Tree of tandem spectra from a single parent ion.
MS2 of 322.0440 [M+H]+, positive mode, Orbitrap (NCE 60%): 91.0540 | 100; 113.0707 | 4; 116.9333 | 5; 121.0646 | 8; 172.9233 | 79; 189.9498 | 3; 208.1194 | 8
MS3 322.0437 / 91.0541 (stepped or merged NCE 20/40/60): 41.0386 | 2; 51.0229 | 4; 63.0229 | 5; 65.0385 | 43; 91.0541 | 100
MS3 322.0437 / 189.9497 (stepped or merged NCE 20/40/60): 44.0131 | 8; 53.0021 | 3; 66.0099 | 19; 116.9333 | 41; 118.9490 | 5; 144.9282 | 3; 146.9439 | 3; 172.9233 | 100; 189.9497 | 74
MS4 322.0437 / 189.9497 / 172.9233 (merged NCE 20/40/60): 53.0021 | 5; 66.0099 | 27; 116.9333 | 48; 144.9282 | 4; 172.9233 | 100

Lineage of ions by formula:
C15H17BrNO2+, minus C8H10BrNO2 gives C7H7+
C15H17BrNO2+, minus C10H12 gives C5H5BrNO2+, minus H3N gives C5H2BrO2+
{"formula": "C15H16BrNO2", "smiles": "c1(CCCCNC(=O)c2ccc(Br)o2)ccccc1"}
